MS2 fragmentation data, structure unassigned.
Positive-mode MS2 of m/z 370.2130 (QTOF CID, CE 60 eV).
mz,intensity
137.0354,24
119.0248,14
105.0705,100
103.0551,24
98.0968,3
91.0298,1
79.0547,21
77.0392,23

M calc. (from [M+H]+): 370.2130 - 1.0073 = 369.2057 Da
Formula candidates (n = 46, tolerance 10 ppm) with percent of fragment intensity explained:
C21H27N3O3 +1.3 ppm, 100%
C18H28FN3O4 -1.8 ppm, 100%
C15H28N7O2P +4.1 ppm, 100%
C14H24FN9O2 +5.5 ppm, 100%
C18H31N3O3S -7.8 ppm, 100%
Result: C21H27N3O3 (+1.3 ppm, RDBE 10). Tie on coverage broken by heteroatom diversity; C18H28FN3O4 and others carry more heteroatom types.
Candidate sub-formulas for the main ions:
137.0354 C6H5N2O2+, loss of C15H23NO
119.0248 C6H3N2O+, loss of C15H25NO2
105.0705 C8H9+, loss of C13H19N3O3
103.0551 C8H7+, loss of C13H21N3O3
79.0547 C6H7+, loss of C15H21N3O3
77.0392 C6H5+, loss of C15H23N3O3; phenyl
Output: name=3-(methoxymethyl)-N-[6-(2-phenylethoxy)pyridin-3-yl]piperidine-1-carboxamide; formula=C21H27N3O3; smiles=COCC1CCCN(C(=O)Nc2ccc(OCCc3ccccc3)nc2)C1
